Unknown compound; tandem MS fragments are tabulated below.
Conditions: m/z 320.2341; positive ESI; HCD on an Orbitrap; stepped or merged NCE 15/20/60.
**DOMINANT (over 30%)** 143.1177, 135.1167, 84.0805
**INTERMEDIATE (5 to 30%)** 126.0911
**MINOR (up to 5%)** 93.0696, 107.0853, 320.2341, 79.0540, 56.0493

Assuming [M+H]+, subtracting the adduct gives 320.2341 - 1.0073 = 319.2268 Da for the neutral.
Neutral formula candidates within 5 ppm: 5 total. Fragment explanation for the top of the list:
C11H29N9S +0.5 ppm, 45%
C15H30FN3O3 -0.9 ppm, 73%
C18H29N3O2 +2.7 ppm, 100%
Highest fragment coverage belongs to C18H29N3O2, which deviates by +2.7 ppm and has RDBE 6.
Fragment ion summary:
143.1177 C7H15N2O+, loss of C11H15NO
135.1167 C10H15+, loss of C8H15N3O2
126.0911 C7H12NO+, loss of C11H18N2O
93.0696 C7H9+, loss of C11H21N3O2
84.0805 C5H10N+, loss of C13H20N2O2; tetrahydropyridinium (piperidine type)
Fragments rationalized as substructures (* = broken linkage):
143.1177 *NC1CCN(C(C)=O)CC1
135.1167 *C12CC3CC(CC(C3)C1)C2
126.0911 *C1CCN(C(C)=O)CC1
84.0805 *C1CCN(*)CC1
This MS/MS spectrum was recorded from C1CC(NC(=O)NC23CC4CC(CC(C4)C2)C3)CCN1C(C)=O, which has the formula C18H29N3O2.
